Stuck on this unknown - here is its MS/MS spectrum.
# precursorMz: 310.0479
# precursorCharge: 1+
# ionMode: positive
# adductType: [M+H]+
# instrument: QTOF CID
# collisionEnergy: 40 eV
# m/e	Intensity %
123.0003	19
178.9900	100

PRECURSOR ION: C14H13ClNO5+
FRAGMENTS: 178.9900 C9H4ClO2+, 123.0003 C7H4Cl+
FORMULA: C14H12ClNO5
SMILES: o1c(C(=O)N2CCOCC2C(=O)O)cc2cc(Cl)ccc12
